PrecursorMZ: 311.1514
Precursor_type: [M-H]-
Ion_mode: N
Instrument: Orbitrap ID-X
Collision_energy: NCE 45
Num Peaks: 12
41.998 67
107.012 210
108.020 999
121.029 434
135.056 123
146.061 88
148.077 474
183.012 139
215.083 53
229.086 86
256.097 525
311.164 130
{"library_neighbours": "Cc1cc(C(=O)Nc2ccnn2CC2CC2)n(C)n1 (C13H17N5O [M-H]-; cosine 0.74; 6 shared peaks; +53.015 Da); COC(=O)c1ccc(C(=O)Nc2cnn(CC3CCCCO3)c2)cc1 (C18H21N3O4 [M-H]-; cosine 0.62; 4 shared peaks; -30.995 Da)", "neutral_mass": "312.1586", "candidate_formulas": "C17H20N4O2 (+0.2 ppm), C9H22ClFN8O (-0.8 ppm), C14H24ClF3N2 (+2.1 ppm), C12H21ClN8 (+2.9 ppm); 15 CHNOPSFCl formulas within 5 ppm", "formula": "C17H20N4O2", "precursor_ion": "C17H19N4O2-", "fragments": "256.097 C13H12N4O2-, 148.077 C9H10NO-, 108.020 C4H2N3O-", "rdbe": "10", "smiles": "C(C1CC1)n1cc(NC(=O)c2ccc(C(=O)N(C)C)cc2)cn1", "name": "N4-[1-(cyclopropylmethyl)-1H-pyrazol-4-yl]-N1,N1-dimethylbenzene-1,4-dicarboxamide"}
